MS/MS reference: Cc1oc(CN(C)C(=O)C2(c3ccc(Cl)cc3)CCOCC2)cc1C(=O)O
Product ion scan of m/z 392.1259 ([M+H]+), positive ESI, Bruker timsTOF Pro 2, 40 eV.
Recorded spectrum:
SMALL (<5%) at m/z 167.027 [C9H8ClO+]	137.016 [C8H6Cl+]	130.079 [C10H10+].
MEDIUM (5-30%) at m/z 195.058 [C11H12ClO+]	165.047 [C10H10Cl+]	125.016 [C7H6Cl+]	151.032 [C9H8Cl+]	177.048 [C11H10Cl+].
LARGE (>30%) at m/z 139.040 [C7H7O3+]	121.029 [C7H5O2+].
